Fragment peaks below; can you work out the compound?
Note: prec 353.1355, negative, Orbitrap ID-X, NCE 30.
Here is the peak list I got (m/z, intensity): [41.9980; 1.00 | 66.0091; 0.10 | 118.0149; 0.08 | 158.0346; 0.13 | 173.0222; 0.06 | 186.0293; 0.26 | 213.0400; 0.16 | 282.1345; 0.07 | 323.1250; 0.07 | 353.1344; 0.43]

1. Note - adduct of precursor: [M-H]-
2. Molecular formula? C17H18N6O3
3. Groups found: aniline nitrogen; benzene ring; piperidine
4. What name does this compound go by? N-(1,3-benzodioxol-5-yl)-6-(3-methylpiperidin-1-yl)[1,2,5]oxadiazolo[3,4-b]pyrazin-5-amine
5. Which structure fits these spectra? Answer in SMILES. CC1CCCN(c2nc3nonc3nc2Nc2ccc3c(c2)OCO3)C1
